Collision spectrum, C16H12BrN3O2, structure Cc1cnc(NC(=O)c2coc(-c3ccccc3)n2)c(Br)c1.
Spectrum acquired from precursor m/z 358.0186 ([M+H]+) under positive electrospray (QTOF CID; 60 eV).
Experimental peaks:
mz[116.0503]=999 C8H6N+
mz[89.0396]=300
mz[144.0452]=122 C9H6NO+
mz[77.0399]=85 C6H5+
mz[90.0361]=75 C6H4N+
mz[91.0421]=75 C6H5N+
mz[169.9610]=73 C6H5BrN+
mz[105.0346]=60
mz[142.9498]=54
mz[226.9817]=27
mz[91.0551]=27
mz[172.0406]=26 C10H6NO2+
mz[128.0506]=24 C9H6N+
mz[198.9874]=23
